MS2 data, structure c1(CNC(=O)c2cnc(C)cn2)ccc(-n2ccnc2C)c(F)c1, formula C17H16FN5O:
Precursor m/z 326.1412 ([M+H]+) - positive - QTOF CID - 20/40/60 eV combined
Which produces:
mz <- c(326.1434, 232.0896, 148.0567, 190.0909, 128.0506)
intensity <- c(100, 65, 19, 13, 2)
